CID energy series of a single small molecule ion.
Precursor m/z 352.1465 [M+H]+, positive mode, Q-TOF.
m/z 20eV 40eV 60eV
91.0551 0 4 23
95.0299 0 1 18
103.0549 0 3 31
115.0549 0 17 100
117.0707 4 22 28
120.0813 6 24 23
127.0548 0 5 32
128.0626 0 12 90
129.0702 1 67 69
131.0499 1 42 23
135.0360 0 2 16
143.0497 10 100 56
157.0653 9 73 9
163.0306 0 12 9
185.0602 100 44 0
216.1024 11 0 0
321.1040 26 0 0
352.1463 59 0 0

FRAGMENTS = 321.1040 C19H14FN2O2+, 163.0306 C8H4FN2O+, 157.0653 C11H9O+, 143.0497 C10H7O+, 135.0360 C7H4FN2+, 129.0702 C10H9+, 127.0548 C10H7+, 120.0813 C8H10N+
FORMULA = C20H18FN3O2
SMILES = CN1C(=O)CCC(c2nc(-c3ccc(F)cc3)no2)C1c1ccccc1
